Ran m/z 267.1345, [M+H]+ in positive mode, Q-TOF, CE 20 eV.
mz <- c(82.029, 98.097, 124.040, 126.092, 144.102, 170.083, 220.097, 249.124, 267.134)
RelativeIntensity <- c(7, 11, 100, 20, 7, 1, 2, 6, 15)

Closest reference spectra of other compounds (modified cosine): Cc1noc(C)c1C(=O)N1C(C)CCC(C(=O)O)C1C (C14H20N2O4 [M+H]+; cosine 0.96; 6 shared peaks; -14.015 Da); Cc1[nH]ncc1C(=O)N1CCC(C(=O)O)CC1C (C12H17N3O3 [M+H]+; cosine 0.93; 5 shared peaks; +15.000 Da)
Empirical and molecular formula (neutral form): C13H18N2O4
Proposed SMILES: Cc1noc(C)c1C(=O)N1CC(C(=O)O)CCC1C
